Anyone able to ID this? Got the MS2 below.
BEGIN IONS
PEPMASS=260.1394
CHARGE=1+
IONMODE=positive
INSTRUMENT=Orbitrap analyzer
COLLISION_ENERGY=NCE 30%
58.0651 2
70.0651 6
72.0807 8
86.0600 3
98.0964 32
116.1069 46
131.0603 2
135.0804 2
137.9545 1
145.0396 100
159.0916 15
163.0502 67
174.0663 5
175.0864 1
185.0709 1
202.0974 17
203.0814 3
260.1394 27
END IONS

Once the [M+H]+ adduct is accounted for, M = 260.1394 - 1.0073 = 259.1321 Da.
Only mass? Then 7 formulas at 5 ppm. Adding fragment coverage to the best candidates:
C14H17N3O2 +0.2 ppm, 100%
C6H19ClFN7O -0.9 ppm, 59%
C7H17N9S -2.5 ppm, 15%
C9H18ClN7 +3.5 ppm, 23%
C11H18FN3O3 -4.2 ppm, 32%
C14H17N3O2 explains the most fragment signal, so it is taken as the formula (+0.2 ppm, 8 rings plus double bonds).
Explained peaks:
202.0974 C11H12N3O+, loss of C3H6O
174.0663 C9H8N3O+, loss of C5H10O
145.0396 C8H5N2O+, loss of C6H13NO
116.1069 C6H14NO+, loss of C8H4N2O
98.0964 C6H12N+, loss of C8H6N2O2
86.0600 C4H8NO+, loss of C10H10N2O
72.0807 C4H10N+, loss of C10H8N2O2
70.0651 C4H8N+, loss of C10H10N2O2
Matched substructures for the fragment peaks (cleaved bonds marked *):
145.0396 *C(=O)c1n[nH]c2ccccc12
116.1069 *N1CCCOC(C)C1
Formula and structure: C14H17N3O2; CC1CN(C(=O)c2n[nH]c3ccccc23)CCCO1
